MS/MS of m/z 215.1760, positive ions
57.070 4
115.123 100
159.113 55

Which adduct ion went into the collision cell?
[M+H]+
Give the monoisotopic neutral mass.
214.1681
Q: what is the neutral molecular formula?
C11H22N2O2
PRECURSOR_FORMULA:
C11H23N2O2+
Identify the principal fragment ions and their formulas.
159.113 C7H15N2O2+; 115.123 C6H15N2+; 57.070 C4H9+
Tentative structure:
CC1CN(C(=O)OC(C)(C)C)C(C)CN1
MS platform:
Orbitrap ID-X
CE:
15% (normalized)
